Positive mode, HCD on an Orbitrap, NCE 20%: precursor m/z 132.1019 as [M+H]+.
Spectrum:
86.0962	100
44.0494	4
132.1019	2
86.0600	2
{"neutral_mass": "131.0946", "formula": "C6H13NO2", "fragments": "86.0962 C5H12N+, 44.0494 C2H6N+", "neutral_losses": "CH2O2 (formic acid (or H2O + CO)) to 86.0962", "np_class": "Amino acids and Peptides / Small peptides / Aminoacids", "smiles": "CC(C)CC(N)C(=O)O", "reported_from": "Caenorhabditis elegans, Homo sapiens and others"}
